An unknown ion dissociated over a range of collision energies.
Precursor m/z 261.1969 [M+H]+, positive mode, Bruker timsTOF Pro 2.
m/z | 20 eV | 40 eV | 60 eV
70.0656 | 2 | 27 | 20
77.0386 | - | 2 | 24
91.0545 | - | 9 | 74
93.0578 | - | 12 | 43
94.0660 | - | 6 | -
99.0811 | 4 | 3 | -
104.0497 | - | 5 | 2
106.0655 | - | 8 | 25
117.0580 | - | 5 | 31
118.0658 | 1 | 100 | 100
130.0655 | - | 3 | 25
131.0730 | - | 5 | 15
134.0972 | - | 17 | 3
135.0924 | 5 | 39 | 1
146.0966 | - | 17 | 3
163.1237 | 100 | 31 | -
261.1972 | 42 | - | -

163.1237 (C10H15N2+) rules the low-energy spectrum, and 118.0658 (C8H8N+) rules the high-energy one.
fragments: 163.1237 C10H15N2+; 146.0966 C10H12N+; 135.0924 C8H11N2+; 134.0972 C9H12N+; 131.0730 C9H9N+; 130.0655 C9H8N+; 118.0658 C8H8N+; 117.0580 C8H7N+
formula: C16H24N2O
smiles: CC(C)(C)CC(=O)N1CCC(Nc2ccccc2)C1
